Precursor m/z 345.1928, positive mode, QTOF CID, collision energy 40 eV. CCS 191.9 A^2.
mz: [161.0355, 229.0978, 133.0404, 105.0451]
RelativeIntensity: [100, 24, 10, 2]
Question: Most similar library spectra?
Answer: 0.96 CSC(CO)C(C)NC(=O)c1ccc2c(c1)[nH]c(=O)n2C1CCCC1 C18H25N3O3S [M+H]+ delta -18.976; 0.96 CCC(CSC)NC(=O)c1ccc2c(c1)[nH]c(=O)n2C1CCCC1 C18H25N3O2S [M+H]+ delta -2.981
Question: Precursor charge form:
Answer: [M+H]+
Question: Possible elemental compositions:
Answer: C9H26FN8O3P (+1.7 ppm), C18H24N4O3 (+2.0 ppm), C11H21FN10O2 (+6.5 ppm), C15H28N4O3S (-7.8 ppm), C15H25F5N2O (-9.2 ppm); 43 CHNOPSFCl formulas within 10 ppm
Question: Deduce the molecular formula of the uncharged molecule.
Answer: C18H24N4O3
Question: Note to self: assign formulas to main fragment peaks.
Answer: 229.0978 C13H13N2O2+; 161.0355 C8H5N2O2+; 133.0404 C7H5N2O+
Question: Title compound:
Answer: 3-[1-(1-cyclopentyl-2-oxo-2,3-dihydro-1H-1,3-benzodiazol-5-yl)-N-methylformamido]-N-methylpropanamide
Question: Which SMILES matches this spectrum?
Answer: CNC(=O)CCN(C)C(=O)c1ccc2c(c1)[nH]c(=O)n2C1CCCC1
